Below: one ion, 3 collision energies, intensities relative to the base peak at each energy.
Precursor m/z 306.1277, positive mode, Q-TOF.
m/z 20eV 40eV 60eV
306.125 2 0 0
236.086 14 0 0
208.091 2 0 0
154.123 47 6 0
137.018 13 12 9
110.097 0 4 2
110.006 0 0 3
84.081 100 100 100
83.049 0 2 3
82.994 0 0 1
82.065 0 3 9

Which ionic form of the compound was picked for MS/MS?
[M+H]+
Which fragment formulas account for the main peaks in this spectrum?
236.086 C11H14N3OS+; 154.123 C9H16NO+; 137.018 C6H5N2S+; 84.081 C5H10N+
Provide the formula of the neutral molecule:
C15H19N3O2S
Predicted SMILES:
c1cc(-c2noc(CN(CC3CCOC3)C3CC3)n2)cs1
